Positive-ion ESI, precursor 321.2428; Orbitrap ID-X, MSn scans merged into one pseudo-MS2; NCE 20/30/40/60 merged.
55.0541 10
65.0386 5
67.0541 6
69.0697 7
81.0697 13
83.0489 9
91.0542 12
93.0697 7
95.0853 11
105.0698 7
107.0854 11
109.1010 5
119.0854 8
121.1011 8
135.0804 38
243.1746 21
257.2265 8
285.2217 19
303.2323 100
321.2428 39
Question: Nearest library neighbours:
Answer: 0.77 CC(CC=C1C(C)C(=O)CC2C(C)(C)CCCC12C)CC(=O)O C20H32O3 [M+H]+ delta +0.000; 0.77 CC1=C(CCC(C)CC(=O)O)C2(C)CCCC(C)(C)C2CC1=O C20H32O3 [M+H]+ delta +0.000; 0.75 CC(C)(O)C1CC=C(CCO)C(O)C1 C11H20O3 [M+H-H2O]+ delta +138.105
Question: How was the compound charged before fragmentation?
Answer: [M+H]+
Question: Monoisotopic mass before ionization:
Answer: 320.2351
Question: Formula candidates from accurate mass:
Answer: C20H32O3 (+1.2 ppm), C18H34F2S (+1.9 ppm), C17H33FO4 (-2.4 ppm), C15H33ClN4O (+3.9 ppm), C14H33N4O2P (+4.4 ppm); 6 CHNOPSFCl formulas within 5 ppm
Question: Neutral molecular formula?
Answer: C20H32O3
Question: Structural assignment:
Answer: CC1=CC(=O)CC2C1(C)CCC(C)C2(C)CCC(C)CC(=O)O
Question: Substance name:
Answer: DITERPENE DERIV 329
